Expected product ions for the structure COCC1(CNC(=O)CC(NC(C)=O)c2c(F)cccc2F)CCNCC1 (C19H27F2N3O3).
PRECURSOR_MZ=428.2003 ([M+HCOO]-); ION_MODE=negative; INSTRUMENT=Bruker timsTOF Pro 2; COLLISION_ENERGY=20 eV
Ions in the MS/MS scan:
high: 362.1880, 301.1551, 382.1941, 198.1607. mid: 300.1710, 344.1753. low: 342.1841, 428.1977, 321.1635.
